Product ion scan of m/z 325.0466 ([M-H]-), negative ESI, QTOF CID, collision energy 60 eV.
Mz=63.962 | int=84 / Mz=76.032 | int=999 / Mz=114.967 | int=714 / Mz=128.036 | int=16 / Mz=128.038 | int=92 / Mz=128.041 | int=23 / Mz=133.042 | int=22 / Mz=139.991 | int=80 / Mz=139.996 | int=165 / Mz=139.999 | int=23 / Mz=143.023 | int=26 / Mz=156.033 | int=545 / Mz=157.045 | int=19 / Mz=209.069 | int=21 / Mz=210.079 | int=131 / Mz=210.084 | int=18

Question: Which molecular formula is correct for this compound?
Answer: C14H12F2N2O3S
Question: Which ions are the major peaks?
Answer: 210.079 C13H10N2O-, 114.967 CHF2O2S-, 63.962 O2S-
Question: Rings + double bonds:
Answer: 9
Question: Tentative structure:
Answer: Cc1cccc(NC(=O)c2ccc(S(=O)(=O)C(F)F)cc2)n1
